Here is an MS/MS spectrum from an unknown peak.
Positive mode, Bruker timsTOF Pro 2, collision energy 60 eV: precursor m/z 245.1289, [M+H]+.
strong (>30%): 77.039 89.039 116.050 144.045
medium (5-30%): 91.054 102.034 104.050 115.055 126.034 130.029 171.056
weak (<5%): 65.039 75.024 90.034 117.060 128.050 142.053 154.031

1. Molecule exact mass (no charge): 244.1212
2. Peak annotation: 171.056 C10H7N2O+; 142.053 C9H6N2+; 130.029 C8H4NO+; 126.034 C9H4N+; 104.050 C7H6N+; 102.034 C7H4N+; 77.039 C6H5+
3. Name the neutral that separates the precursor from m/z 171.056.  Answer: C4H10O
4. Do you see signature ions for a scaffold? 77.039 = phenyl
5. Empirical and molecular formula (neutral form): C14H16N2O2
6. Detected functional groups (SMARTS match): carboxylic acid, benzene ring, pyrazole
7. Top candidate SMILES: CC(C)Cn1ncc(C(=O)O)c1-c1ccccc1
